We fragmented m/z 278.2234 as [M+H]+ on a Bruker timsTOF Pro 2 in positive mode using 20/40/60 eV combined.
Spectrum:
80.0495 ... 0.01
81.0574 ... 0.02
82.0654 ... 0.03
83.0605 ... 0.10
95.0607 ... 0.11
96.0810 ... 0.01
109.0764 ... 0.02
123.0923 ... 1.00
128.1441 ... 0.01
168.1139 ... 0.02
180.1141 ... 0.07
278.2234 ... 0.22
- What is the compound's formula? C16H27N3O
- Translate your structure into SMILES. CC(C)C1N(C(=O)C(C)(C)c2cnn(C)c2)CC1(C)C
